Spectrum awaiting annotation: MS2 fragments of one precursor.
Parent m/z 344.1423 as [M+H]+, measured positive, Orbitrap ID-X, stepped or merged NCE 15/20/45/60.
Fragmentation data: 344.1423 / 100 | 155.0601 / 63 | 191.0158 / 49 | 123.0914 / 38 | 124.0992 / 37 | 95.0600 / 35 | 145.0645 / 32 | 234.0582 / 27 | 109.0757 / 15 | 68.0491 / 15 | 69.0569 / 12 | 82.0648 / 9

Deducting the [M+H]+ adduct from the precursor gives 344.1423 - 1.0073 = 343.1350 Da.
My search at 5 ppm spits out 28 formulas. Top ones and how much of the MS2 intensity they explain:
C10H17N9O5 -0.7 ppm, 81%
C18H21N3O2S -1.2 ppm, 100%
C9H23FN7O2PS -1.6 ppm, 100%
C16H15F2N7 -2.0 ppm, 90%
C9H20F2N7O3P +4.9 ppm, 85%
Result: C18H21N3O2S (-1.2 ppm, RDBE 10). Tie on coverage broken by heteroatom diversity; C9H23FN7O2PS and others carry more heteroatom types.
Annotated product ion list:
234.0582 C12H12NO2S+, loss of C6H10N2
191.0158 C10H7O2S+, loss of C8H15N3
124.0992 C7H12N2+, loss of C11H10NO2S
123.0914 C7H11N2+, loss of C11H11NO2S
109.0757 C6H9N2+, loss of C12H13NO2S
95.0600 C5H7N2+, loss of C13H15NO2S
Parts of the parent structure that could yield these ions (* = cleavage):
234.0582 *CN(C)S(=O)(=O)c1ccc2ccccc2c1
191.0158 *S(=O)(=O)c1ccc2ccccc2c1
124.0992 *Cc1cn(CC)nc1C
123.0914 *Cc1cn(CC)nc1C
Solution: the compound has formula C18H21N3O2S and SMILES CCn1cc(CN(C)S(=O)(=O)c2ccc3ccccc3c2)c(C)n1.
